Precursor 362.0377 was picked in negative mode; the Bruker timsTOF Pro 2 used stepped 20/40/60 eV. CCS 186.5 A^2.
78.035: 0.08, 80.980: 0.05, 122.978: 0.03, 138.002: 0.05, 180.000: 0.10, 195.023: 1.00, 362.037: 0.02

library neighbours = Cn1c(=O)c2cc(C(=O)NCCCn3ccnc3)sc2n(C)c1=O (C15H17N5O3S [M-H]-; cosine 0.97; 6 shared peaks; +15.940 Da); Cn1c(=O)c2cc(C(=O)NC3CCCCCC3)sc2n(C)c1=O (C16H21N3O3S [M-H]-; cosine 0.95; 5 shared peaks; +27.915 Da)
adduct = [M-H]-
candidate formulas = C16H14ClN3O3S (+1.5 ppm), C15H19Cl2NO3S (-3.6 ppm), C11H14FN5O4S2 (-5.9 ppm), C9H16ClF5NO4P (+6.6 ppm); 139 CHNOPSFCl formulas within 10 ppm
formula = C16H14ClN3O3S
precursor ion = C16H13ClN3O3S-
fragments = 195.023 C8H7N2O2S-
rdbe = 11
groups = amide; benzene ring; thiophene; pyrimidine; aryl chloride
smiles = Cn1c(=O)c2cc(C(=O)NCc3ccccc3Cl)sc2n(C)c1=O
